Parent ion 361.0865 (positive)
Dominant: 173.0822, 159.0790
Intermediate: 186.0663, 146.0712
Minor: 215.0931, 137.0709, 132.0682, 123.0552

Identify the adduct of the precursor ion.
[M+H]+
Mass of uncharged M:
360.0789
Formulas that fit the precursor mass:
C17H14ClFN4O2 (+0.8 ppm), C12H17ClF4N4S (-1.8 ppm), C9H12F4N6O5 (-3.6 ppm); 65 CHNOPSFCl formulas within 5 ppm
Provide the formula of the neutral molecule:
C17H14ClFN4O2
Annotated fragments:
215.0931 C11H11N4O+; 186.0663 C10H8N3O+; 173.0822 C9H9N4+; 159.0790 C9H9N3+; 146.0712 C8H8N3+; 137.0709 C7H9N2O+
Anyone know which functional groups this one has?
amide; benzene ring; pyridine; imidazole; aryl fluoride; aryl chloride
Molecular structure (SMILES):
c1cncn1-c1ccc(CNC(=O)COc2ccc(F)cc2Cl)cn1
Instrument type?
Orbitrap ID-X
Which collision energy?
NCE 60
